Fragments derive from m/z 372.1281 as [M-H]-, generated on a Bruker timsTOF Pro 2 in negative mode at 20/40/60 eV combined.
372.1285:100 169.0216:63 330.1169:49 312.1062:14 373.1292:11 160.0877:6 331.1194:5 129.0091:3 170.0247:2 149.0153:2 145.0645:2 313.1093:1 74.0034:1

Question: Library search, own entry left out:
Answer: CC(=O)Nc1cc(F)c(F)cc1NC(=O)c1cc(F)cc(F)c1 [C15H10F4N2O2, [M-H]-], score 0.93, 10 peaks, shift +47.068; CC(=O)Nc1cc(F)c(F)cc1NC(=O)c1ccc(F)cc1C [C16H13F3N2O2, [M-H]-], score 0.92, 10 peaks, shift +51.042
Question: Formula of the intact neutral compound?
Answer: C18H17F2N5O2
Question: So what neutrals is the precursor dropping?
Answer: C2H2O (ketene) to 330.1169
Question: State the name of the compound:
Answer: N-(2-acetamido-4,5-difluorophenyl)-1,3,6-trimethyl-1H-pyrazolo[3,4-b]pyridine-4-carboxamide
Question: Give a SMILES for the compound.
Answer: CC(=O)Nc1cc(F)c(F)cc1NC(=O)c1cc(C)nc2c1c(C)nn2C
